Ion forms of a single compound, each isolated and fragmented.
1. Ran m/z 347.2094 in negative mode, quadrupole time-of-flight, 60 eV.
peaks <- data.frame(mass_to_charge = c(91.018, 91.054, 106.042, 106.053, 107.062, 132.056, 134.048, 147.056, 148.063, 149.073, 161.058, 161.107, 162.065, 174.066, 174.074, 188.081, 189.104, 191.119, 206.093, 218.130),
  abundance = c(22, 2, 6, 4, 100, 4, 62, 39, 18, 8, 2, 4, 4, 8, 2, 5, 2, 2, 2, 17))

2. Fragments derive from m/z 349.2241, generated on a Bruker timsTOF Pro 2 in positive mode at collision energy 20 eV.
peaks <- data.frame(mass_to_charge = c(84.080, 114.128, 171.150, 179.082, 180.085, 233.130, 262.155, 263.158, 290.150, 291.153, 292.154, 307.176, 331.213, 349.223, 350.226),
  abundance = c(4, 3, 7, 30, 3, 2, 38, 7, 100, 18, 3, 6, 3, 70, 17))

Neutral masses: 348.2167 from 347.2094 as [M-H]-, 348.2168 from 349.2241 as [M+H]+.
Q: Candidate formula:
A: C18H28N4O3
Q: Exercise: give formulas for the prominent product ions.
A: from the [M-H]- precursor, 218.130 C12H16N3O-; 148.063 C8H8N2O-; 147.056 C8H7N2O-; 134.048 C7H6N2O-; 107.062 C6H7N2-
Q: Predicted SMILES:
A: CC1Cc2c(C(=O)N3CC(=O)N(C(C)C)C(C)(C)C3)n[nH]c2C(C)O1
